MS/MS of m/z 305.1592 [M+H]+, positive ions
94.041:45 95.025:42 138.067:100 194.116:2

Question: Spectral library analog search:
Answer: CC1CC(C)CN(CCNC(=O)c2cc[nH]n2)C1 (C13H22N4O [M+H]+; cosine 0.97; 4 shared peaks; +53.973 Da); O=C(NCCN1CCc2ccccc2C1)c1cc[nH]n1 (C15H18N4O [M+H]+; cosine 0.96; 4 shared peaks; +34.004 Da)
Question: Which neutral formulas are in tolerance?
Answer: C10H21ClN8O (-2.5 ppm), C13H19F3N4O (+2.7 ppm), C7H22ClFN8O2 (-6.3 ppm); 22 CHNOPSFCl formulas within 10 ppm
Question: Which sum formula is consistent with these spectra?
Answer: C13H19F3N4O
Question: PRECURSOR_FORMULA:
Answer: C13H20F3N4O+
Question: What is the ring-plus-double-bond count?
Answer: 5
Question: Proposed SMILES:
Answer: c1(C(=O)NCCNC2CCCC(C(F)(F)F)C2)ccn[nH]1
Question: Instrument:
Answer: Bruker timsTOF Pro 2
Question: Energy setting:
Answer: 40 eV
Question: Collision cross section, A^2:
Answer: 169.0
